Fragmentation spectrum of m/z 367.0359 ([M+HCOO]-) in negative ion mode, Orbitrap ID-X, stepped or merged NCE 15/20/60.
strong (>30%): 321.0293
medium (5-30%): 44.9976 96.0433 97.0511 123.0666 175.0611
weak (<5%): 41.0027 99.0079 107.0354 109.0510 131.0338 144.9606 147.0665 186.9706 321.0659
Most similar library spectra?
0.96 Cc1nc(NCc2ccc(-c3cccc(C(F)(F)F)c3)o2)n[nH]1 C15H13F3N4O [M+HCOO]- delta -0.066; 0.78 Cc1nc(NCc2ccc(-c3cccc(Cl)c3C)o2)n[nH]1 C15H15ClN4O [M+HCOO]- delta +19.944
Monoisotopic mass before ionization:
322.0388
Which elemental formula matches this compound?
C14H12Cl2N4O
What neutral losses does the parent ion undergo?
CH2O2 (formic acid from the adduct) to 321.0293
Q: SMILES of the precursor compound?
Cc1nc(NCc2ccc(-c3cc(Cl)cc(Cl)c3)o2)n[nH]1
